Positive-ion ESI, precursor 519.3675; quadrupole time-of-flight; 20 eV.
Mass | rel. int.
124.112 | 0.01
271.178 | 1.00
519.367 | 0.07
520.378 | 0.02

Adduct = [2M+Na]+
Formula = C15H24N2O
Smiles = CCC1(NC(=O)NC2C3C4CCC(C4)C23)CCC1
Name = 1-(1-ethylcyclobutyl)-3-{tricyclo[3.2.1.0,2,4]octan-3-yl}urea
